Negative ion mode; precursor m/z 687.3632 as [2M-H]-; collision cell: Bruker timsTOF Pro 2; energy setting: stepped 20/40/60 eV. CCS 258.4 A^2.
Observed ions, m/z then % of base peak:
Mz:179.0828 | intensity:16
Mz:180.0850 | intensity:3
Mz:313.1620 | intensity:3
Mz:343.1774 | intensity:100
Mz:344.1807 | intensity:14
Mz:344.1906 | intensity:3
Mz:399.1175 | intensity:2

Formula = C18H24N4O3
Fragments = 343.1774 C18H23N4O3-; 179.0828 C9H11N2O2-
Groups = amide, alcohol, pyridine, pyrrolidine, pyrazole
Smiles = CC(C)c1cc(C(=O)N2CC(CO)C(c3cnn(C)c3)C2)cc(O)n1
